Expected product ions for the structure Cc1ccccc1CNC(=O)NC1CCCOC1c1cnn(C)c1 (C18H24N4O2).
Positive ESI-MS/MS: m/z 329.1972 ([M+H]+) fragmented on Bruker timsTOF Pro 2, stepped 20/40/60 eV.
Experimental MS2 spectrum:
m/z,relative abundance
165.103,1.00
95.061,0.27
182.129,0.20
105.070,0.14
137.072,0.10
109.076,0.05
329.198,0.05
164.119,0.03
83.050,0.02
100.077,0.02
123.080,0.02
83.061,0.02
Collision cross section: 169.8
